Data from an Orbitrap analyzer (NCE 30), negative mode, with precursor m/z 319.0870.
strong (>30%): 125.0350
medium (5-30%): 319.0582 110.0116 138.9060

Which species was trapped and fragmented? [M-H]-
Based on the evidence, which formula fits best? C14H16N4O3S
Can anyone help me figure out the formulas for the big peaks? 125.0350 C5H5N2O2-; 110.0116 C4H2N2O2-
Annotated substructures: methoxy; urea; pyrrolidine; thiophene
Structure, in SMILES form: COc1nccnc1OC1CCN(C(=O)Nc2cccs2)C1
